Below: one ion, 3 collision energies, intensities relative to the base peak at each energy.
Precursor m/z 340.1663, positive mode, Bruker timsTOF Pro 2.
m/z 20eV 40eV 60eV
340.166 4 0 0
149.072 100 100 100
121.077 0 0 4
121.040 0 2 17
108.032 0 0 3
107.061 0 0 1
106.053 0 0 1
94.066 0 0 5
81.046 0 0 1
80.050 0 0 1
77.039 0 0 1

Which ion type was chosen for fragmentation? [M+H]+
Peak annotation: 149.072 C8H9N2O+, 121.040 C6H5N2O+
Neutral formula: C19H21N3O3
Structural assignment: COC(=O)C1Cc2ccccc2CN1C(=O)c1cnn2c1CCCC2
Title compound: methyl 2-{4H,5H,6H,7H-pyrazolo[1,5-a]pyridine-3-carbonyl}-1,2,3,4-tetrahydroisoquinoline-3-carboxylate
